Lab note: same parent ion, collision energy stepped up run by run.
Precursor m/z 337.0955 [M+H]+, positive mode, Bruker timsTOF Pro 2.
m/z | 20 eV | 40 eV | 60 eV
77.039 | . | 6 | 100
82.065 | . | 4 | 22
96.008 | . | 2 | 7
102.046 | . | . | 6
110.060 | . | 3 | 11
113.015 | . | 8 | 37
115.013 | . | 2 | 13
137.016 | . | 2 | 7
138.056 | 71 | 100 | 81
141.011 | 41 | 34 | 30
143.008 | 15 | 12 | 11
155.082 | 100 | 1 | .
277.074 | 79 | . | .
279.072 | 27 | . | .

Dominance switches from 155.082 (C7H11N2O2+) to 77.039 (C6H5+) across the collision energy range.
Question: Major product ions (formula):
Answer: 277.074 C14H14ClN2O2+, 155.082 C7H11N2O2+, 138.056 C7H8NO2+, 113.015 C6H6Cl+, 110.060 C6H8NO+, 82.065 C5H8N+, 77.039 C6H5+
Question: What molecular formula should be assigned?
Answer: C16H17ClN2O4
Question: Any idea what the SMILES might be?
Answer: CC(C)c1ocnc1C(=O)NC(CC(=O)O)c1ccccc1Cl
